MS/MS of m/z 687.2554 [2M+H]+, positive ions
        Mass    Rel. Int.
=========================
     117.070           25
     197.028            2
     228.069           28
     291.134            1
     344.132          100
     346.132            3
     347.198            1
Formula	C19H21NO3S
Fragments	344.132 C19H22NO3S+, 228.069 C10H14NO3S+, 117.070 C9H9+
Smiles	CCS(=O)(=O)c1cccc(C(=O)N(C)C2Cc3ccccc3C2)c1
Instrument	Bruker timsTOF Pro 2
Collision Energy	20/40/60 eV combined
Ccs	257.3
